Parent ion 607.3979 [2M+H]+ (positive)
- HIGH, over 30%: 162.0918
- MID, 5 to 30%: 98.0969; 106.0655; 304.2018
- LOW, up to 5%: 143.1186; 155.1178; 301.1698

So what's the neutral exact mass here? 303.1947
Empirical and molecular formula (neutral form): C17H25N3O2
Which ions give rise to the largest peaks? 304.2018 C17H26N3O2+; 162.0918 C10H12NO+; 106.0655 C7H8N+; 98.0969 C6H12N+
Canonical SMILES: CCNC(=O)c1ccc(CNC(=O)C2(N)CCCCC2)cc1
Instrument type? Bruker timsTOF Pro 2
CE: 40 eV
CCS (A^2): 242.9
